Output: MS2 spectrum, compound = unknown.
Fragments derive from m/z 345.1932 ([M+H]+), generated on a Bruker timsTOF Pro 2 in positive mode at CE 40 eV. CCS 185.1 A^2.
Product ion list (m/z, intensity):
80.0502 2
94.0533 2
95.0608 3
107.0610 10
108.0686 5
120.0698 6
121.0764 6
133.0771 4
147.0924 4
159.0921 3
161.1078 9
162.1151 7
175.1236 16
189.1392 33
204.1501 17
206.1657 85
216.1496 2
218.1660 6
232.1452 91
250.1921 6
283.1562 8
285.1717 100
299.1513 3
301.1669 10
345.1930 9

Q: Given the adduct [M+H]+, what is the neutral mass? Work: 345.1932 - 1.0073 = 344.1859 Da.
Accurate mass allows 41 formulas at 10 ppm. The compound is C18H24N4O3 (+3.1 ppm, 9 rings plus double bonds).
Annotated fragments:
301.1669 C16H21N4O2+, loss of C2H4O
285.1717 C16H21N4O+, loss of C2H4O2
232.1452 C13H18N3O+, loss of C5H7NO2
206.1657 C12H20N3+, loss of C6H5NO3
204.1501 C12H18N3+, loss of C6H7NO3
189.1392 C12H17N2+, loss of C6H8N2O3
175.1236 C11H15N2+, loss of C7H10N2O3
161.1078 C10H13N2+, loss of C8H12N2O3
107.0610 C6H7N2+, loss of C12H18N2O3
Fragment-to-structure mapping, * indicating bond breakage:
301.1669 *c1nocc1C(=O)NCCC1CCN(c2ccncc2)CC1
232.1452 *C(=O)NCCC1CCN(c2ccncc2)CC1
206.1657 *NCCC1CCN(c2ccncc2)CC1
204.1501 *NCCC1CCN(c2ccncc2)CC1
Solution: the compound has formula C18H24N4O3 and SMILES COCc1nocc1C(=O)NCCC1CCN(c2ccncc2)CC1.
